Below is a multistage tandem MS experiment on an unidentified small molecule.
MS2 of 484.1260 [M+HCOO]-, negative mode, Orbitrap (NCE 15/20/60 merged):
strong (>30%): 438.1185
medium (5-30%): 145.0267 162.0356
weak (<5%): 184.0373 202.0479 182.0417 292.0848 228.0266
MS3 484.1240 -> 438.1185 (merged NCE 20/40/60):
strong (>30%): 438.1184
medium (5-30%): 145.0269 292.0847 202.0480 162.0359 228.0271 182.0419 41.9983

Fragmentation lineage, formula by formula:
C22H22ClF3N3O4- -(CH2O2)-> C21H20ClF3N3O2-
Question: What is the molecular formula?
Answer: C21H21ClF3N3O2
Question: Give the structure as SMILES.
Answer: O=C(CNC(=O)c1cccc(C(F)(F)F)c1)NC1CCN(Cc2ccc(Cl)cc2)C1
Question: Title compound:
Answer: CCR2 antagonist 4
